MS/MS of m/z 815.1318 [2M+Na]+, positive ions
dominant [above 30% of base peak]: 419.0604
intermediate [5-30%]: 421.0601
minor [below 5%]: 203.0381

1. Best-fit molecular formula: C18H18ClFN2O3S
2. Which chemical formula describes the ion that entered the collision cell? C36H36Cl2F2N4NaO6S2+
3. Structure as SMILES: CN(CC(=O)N1CCCc2cccc(Cl)c21)S(=O)(=O)c1ccc(F)cc1
4. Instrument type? Bruker timsTOF Pro 2
5. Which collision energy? 60 eV
6. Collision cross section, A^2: 279.4
